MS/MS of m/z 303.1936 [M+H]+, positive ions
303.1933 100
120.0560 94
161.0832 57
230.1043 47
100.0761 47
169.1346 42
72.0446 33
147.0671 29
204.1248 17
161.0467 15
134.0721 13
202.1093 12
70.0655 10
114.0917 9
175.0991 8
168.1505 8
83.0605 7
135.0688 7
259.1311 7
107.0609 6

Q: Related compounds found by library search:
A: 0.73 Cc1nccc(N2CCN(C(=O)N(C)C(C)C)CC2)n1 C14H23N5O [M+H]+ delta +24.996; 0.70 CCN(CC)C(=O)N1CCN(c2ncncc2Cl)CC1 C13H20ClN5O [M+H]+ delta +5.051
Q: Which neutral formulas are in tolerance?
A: C14H26F4O2 (-1.9 ppm), C15H22N6O (+2.7 ppm), C14H27ClN4O (-3.4 ppm), C17H31ClS (+9.3 ppm); 17 CHNOPSFCl formulas within 10 ppm
Q: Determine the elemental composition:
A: C15H22N6O
Q: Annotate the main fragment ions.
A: 230.1043 C11H12N5O+; 204.1248 C10H14N5+; 169.1346 C9H17N2O+; 161.0832 C8H9N4+; 147.0671 C7H7N4+; 120.0560 C6H6N3+; 100.0761 C5H10NO+; 72.0446 C3H6NO+
Q: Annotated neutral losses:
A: C4H11N (diethylamine) to 230.1043
Q: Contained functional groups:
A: urea; piperazine; imidazole
Q: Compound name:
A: N,N-diethyl-4-{imidazo[1,2-b]pyridazin-6-yl}piperazine-1-carboxamide
Q: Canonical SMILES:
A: CCN(CC)C(=O)N1CCN(c2ccc3nccn3n2)CC1
Q: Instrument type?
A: Bruker timsTOF Pro 2
Q: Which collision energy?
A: 40 eV
Q: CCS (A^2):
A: 171.9
